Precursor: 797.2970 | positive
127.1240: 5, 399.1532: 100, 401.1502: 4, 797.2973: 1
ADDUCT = [2M+H]+
FORMULA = C17H26N4O3S2
PRECURSOR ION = C34H53N8O6S4+
FRAGMENTS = 127.1240 C7H15N2+
GROUPS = tertiary amine, sulfonamide, urea, piperidine, pyrrolidine, thiophene
SMILES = O=C(NCC1CCN(S(=O)(=O)c2cccs2)C1)N1CCN2CCC1CC2
INSTRUMENT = Bruker timsTOF Pro 2
COLLISION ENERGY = 20/40/60 eV combined
CCS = 272.4
